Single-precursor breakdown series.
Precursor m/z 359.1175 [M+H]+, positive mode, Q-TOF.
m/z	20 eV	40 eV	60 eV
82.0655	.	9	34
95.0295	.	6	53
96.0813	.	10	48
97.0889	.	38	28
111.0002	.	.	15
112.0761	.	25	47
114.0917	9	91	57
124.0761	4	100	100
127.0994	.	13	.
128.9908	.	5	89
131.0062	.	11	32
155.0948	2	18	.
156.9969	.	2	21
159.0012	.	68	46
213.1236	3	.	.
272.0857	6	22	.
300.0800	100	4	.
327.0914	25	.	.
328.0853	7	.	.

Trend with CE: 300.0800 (C14H16ClFNO3+) dominant early, 124.0761 (C7H10NO+) dominant late.
Write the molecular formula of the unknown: C16H20ClFN2O4
Structural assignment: Clc1cc(F)ccc1OCC(=O)N1CCCC1(COC)C(=O)NC
